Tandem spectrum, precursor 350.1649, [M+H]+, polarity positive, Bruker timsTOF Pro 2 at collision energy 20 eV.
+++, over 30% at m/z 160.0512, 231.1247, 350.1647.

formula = C16H23N5O2S
fragments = 231.1247 C12H15N4O+, 160.0512 C8H6N3O+
smiles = O=C(NCC(C)(C)N1CCS(=O)CC1)c1c(C)nn2cccnc12
